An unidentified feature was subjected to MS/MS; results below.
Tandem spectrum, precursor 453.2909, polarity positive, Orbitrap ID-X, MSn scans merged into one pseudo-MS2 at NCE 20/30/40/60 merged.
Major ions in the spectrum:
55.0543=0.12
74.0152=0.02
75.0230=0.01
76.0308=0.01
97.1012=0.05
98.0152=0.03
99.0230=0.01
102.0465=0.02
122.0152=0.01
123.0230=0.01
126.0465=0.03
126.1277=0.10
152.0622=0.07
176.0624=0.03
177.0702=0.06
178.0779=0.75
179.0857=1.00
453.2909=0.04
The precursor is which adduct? [M+H]+
Molecular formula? C31H36N2O
Structure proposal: c12cc(CN(C(=O)Nc3c(C)cc(C)cc3C)C3CCCCCC3)ccc1-c1ccccc1C2
